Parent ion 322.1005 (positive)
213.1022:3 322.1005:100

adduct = [M+H]+
neutral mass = 321.0936
candidate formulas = C18H15N3OS (-1.1 ppm), C12H14F3N3O4 (-1.3 ppm), C14H18ClF2NO3 (-3.4 ppm), C19H16NO2P (+4.2 ppm); 29 CHNOPSFCl formulas within 5 ppm
formula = C18H15N3OS
rdbe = 13
smiles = N1=C(c2cccs2)CC(c2ccc3ncccc3c2)N1C(C)=O
instrument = Orbitrap ID-X
collision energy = NCE 20
